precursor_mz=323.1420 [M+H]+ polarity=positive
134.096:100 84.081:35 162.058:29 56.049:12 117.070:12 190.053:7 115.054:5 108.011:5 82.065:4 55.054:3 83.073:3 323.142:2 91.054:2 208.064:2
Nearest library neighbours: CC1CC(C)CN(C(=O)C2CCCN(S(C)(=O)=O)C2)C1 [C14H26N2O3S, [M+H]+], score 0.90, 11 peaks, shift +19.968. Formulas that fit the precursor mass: C16H22N2O3S (-1.2 ppm), C10H21F3N2O6 (-1.4 ppm), C17H15FN6 (+1.6 ppm), C13H20F2N2O5 (+2.2 ppm), C8H21ClF2N6O3 (+4.8 ppm); 23 CHNOPSFCl formulas within 5 ppm. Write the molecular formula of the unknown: C16H22N2O3S. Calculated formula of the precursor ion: C16H23N2O3S+. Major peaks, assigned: 190.053 C7H12NO3S+; 162.058 C6H12NO2S+; 134.096 C9H12N+; 117.070 C9H9+; 115.054 C9H7+; 108.011 C2H6NO2S+; 84.081 C5H10N+; 56.049 C3H6N+. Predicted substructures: amide, sulfonamide, benzene ring, piperidine. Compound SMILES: CS(=O)(=O)N1CCC(C(=O)NC2(c3ccccc3)CC2)CC1. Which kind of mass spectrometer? Orbitrap ID-X. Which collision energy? stepped or merged NCE 15/20/60.
